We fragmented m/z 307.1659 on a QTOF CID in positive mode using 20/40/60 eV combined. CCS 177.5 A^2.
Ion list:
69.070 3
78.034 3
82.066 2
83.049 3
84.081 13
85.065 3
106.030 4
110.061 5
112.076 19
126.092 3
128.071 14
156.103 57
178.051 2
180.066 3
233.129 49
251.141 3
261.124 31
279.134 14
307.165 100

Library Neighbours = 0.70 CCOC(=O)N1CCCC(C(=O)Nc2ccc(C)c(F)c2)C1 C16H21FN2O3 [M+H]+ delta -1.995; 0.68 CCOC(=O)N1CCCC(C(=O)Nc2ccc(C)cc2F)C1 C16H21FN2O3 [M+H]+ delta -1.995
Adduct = [M+H]+
Formula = C16H22N2O4
Groups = ester, amide, pyridine, pyrrolidine
Smiles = CCOCC1CCN(C(=O)c2ccc(C(=O)OCC)cn2)C1
